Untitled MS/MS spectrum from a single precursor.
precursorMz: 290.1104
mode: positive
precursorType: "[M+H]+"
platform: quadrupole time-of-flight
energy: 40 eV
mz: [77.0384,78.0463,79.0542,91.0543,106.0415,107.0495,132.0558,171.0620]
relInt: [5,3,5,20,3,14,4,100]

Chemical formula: C15H13F2N3O
Calc. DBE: 10
What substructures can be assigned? aniline nitrogen, nitrile, benzene ring, pyridine
Compound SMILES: N#Cc1ccnc(NCc2cccc(OCC(F)F)c2)c1
